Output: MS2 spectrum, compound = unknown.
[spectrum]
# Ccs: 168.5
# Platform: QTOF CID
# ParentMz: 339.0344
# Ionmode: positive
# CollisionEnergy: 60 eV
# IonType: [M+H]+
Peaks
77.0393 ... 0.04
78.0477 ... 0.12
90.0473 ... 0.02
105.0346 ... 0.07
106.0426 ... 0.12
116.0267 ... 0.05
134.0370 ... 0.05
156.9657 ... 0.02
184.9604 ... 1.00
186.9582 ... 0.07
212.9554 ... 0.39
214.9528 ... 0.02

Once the [M+H]+ adduct is accounted for, M = 339.0344 - 1.0073 = 338.0271 Da.
The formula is C14H15BrN2O3 (+1.5 ppm, RDBE 8).
Observed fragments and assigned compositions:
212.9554 C8H6BrO2+, loss of C6H10N2O
184.9604 C7H6BrO+, loss of C7H10N2O2
134.0370 C8H6O2+, loss of C6H10BrN2O
116.0267 C8H4O+, loss of C6H12BrN2O2
106.0426 C7H6O+, loss of C7H10BrN2O2
105.0346 C7H5O+, loss of C7H11BrN2O2; benzoyl
78.0477 C6H6+, loss of C8H10BrN2O3
77.0393 C6H5+, loss of C8H11BrN2O3; phenyl
Parts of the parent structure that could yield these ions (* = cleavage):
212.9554 *Cc1ccc(C(=O)O)cc1Br
184.9604 *C(=O)c1ccc(*)c(Br)c1
134.0370 *Cc1ccc(C(=O)O)cc1*
Assigned: 3-bromo-4-({methyl[(5-methyl-1,2-oxazol-3-yl)methyl]amino}methyl)benzoic acid / C14H15BrN2O3 / Cc1cc(CN(C)Cc2ccc(C(=O)O)cc2Br)no1
